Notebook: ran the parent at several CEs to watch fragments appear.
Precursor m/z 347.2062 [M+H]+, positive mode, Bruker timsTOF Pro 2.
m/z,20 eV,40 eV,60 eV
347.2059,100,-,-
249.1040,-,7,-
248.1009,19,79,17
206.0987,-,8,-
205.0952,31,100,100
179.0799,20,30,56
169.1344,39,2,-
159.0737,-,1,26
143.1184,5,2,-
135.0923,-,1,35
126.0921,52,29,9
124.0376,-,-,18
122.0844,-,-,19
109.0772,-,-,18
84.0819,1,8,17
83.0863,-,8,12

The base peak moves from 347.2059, C16H26F3N4O+, at the lowest energy to 205.0952, C9H12F3N2+, at the highest.
FORMULA	C16H25F3N4O
SMILES	Cc1nn(CC(F)(F)F)c(C)c1C(C)NC(=O)N1CCCC1(C)C
